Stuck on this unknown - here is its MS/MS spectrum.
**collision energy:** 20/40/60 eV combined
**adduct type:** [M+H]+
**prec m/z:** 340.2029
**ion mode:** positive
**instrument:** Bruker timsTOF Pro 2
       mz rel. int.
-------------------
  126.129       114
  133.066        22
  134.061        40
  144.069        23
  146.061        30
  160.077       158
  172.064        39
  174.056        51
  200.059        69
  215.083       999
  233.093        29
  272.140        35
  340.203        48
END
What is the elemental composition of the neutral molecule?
C20H25N3O2
Output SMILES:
COc1cccc(-c2nc(C(=O)N(C3CCCC3)C3CC3)c(C)[nH]2)c1
What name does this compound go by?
N-cyclopentyl-N-cyclopropyl-2-(3-methoxyphenyl)-5-methyl-1H-imidazole-4-carboxamide
